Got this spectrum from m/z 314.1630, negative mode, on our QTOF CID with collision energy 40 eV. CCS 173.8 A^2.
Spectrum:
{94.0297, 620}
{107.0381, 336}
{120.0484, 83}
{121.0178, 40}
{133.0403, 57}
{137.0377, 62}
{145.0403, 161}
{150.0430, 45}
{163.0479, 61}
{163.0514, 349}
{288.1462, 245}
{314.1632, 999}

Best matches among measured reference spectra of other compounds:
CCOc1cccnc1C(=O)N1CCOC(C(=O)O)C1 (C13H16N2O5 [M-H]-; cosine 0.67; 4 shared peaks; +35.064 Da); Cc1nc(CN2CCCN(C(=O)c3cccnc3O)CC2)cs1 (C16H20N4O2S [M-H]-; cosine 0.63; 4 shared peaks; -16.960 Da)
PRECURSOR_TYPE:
[M-H]-
neutral_monoisotopic_mass:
315.1695
Q: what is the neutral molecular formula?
C16H21N5O2
Any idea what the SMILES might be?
Cn1ccnc1CN1CCCN(C(=O)c2cccnc2O)CC1
